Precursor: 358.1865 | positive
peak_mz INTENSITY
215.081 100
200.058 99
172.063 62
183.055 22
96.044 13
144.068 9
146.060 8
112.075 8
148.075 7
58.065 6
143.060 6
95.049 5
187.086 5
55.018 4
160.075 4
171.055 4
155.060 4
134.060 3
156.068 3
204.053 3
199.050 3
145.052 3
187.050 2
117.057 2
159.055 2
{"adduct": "[M+H]+", "candidate_formulas": "C15H27ClF3N3O (-0.7 ppm), C16H25F2N5S (-1.8 ppm), C18H23N5O3 (-2.4 ppm); 22 CHNOPSFCl formulas within 5 ppm", "formula": "C18H23N5O3", "groups": "amide, methoxy, tertiary amine, benzene ring, piperazine, pyrazole", "smiles": "COc1ccccc1-n1ncc(C(=O)N2CCN(CC(N)=O)CC2)c1C", "instrument": "Orbitrap ID-X", "collision_energy": "60% (normalized)"}
